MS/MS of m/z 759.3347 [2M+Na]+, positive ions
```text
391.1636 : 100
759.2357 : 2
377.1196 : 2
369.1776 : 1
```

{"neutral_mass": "368.1736", "formula": "C21H24N2O4", "fragments": "391.1636 C21H24N2NaO4+", "instrument": "Bruker timsTOF Pro 2", "collision_energy": "20 eV", "ccs": "252.5"}
